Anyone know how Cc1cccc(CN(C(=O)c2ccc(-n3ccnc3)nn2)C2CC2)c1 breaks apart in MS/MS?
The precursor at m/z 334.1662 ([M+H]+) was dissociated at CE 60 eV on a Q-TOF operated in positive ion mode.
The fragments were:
- Big peaks: 68.0371 79.0293 105.0706
- Mid-size peaks: 67.0295 69.0450 77.0388 79.0543 93.0451 103.0547 104.0498 106.0528 131.0612 145.0767 173.0818 185.0830 214.0728
